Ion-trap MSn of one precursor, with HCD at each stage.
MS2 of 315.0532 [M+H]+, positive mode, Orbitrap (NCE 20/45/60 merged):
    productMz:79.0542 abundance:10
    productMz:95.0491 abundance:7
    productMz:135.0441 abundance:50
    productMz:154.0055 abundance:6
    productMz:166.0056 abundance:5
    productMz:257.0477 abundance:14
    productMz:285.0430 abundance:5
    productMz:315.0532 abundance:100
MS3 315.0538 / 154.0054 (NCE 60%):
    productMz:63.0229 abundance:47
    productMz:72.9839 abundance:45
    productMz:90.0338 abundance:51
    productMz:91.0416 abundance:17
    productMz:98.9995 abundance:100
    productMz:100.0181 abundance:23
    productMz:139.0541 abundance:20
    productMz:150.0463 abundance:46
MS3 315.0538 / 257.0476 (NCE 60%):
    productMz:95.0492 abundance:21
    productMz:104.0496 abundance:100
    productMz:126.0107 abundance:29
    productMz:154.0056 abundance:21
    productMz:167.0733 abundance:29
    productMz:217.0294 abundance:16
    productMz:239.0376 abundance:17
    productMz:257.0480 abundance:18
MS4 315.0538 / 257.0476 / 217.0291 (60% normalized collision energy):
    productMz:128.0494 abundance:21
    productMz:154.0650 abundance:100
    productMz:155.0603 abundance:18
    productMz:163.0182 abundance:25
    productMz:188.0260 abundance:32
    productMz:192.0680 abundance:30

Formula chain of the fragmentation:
C16H12ClN2O3+, minus C2H2O2 gives C14H10ClN2O+, minus C2H2N gives C12H8ClNO+
{"formula": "C16H11ClN2O3", "smiles": "[nH]1c(Cc2cccc3c2OCO3)nc2cc(Cl)ccc2c1=O"}
